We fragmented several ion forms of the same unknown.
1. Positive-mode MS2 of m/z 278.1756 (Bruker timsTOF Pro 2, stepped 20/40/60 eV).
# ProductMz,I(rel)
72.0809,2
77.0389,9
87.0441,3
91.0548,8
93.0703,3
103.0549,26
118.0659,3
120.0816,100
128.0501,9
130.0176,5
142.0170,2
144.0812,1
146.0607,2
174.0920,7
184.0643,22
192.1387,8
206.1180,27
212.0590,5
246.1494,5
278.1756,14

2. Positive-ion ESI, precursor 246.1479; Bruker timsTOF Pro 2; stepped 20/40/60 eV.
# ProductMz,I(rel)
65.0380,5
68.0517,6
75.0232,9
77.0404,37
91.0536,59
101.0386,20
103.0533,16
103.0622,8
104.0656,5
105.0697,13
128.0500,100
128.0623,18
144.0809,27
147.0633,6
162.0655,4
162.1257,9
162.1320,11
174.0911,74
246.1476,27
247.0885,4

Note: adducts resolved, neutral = 277.1683 from 278.1756 as [M+H]+; 277.1668 from 246.1479 as [M+H-CH3OH]+.
formula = C16H23NO3
fragments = from the [M+H]+ precursor, 206.1180 C12H16NO2+, 128.0501 C9H6N+, 120.0816 C8H10N+, 103.0549 C8H7+, 77.0389 C6H5+
smiles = COCCC(=O)N1CC(c2ccccc2)OCC1(C)C
